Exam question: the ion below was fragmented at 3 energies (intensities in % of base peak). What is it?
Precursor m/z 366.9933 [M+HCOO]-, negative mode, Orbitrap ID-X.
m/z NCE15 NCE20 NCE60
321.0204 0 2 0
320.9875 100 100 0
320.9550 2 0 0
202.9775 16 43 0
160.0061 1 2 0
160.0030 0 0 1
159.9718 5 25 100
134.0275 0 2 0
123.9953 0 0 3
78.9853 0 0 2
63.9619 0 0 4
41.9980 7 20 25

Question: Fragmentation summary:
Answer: 320.9875 C11H11Cl2N2O3S-, 41.9980 CNO-
Question: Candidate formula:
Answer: C11H12Cl2N2O3S
Question: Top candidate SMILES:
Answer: O=C(Nc1ccc(Cl)c(Cl)c1)NC1CCS(=O)(=O)C1
